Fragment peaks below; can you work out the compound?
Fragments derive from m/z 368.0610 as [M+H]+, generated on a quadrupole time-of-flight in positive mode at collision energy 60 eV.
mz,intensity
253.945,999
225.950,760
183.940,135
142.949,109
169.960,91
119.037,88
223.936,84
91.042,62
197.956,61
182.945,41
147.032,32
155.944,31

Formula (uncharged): C15H18BrN3O3. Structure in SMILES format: CC1(C)NCCC1NC(=O)c1cc2c(cc1Br)NC(=O)CO2.
